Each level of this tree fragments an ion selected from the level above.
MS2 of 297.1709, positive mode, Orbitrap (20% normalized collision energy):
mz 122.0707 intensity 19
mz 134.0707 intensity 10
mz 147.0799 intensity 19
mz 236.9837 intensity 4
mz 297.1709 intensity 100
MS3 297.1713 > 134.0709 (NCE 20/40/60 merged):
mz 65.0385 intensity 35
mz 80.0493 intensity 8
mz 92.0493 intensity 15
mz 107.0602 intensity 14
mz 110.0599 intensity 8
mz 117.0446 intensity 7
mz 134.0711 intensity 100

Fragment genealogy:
C17H21N4O+ -(C10H13NO)-> C7H8N3+
Ion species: [M+H]+. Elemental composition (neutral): C17H20N4O. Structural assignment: CC(C)c1ccc(C(=O)N2CCc3nc(N)ncc3C2)cc1.
